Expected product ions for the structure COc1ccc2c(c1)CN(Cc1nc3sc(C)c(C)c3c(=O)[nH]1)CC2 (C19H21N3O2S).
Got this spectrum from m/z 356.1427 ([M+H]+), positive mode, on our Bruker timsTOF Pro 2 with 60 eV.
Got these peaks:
193.0438 28 (C9H9N2OS+), 176.1076 25 (C11H14NO+), 174.0927 9 (C11H12NO+), 166.0329 100, 161.0844 9 (C10H11NO+), 160.0756 8 (C10H10NO+), 135.0817 30 (C9H11O+), 91.0552 11 (C7H7+)
